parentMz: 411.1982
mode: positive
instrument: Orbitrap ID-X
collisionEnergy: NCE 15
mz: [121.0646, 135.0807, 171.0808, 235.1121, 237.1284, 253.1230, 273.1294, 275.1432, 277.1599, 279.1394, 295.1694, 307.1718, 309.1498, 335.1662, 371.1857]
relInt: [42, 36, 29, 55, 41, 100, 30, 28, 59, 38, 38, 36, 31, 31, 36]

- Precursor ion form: [M+H]+
- Neutral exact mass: 410.1905
- Which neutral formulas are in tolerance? C13H30F4N6S2 (-0.1 ppm), C18H24F6N4 (+1.0 ppm), C22H28F2O5 (+1.1 ppm), C10H23F5N10O2 (-4.0 ppm); 56 CHNOPSFCl formulas within 5 ppm
- Suggest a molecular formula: C22H28F2O5
- Assign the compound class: Hydroxysteroids
- Annotated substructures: ketone; alcohol; steroid-type tetracycle
- Give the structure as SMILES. CC1CC2C3CC(F)C4=CC(=O)C=CC4(C)C3(F)C(O)CC2(C)C1(O)C(=O)CO
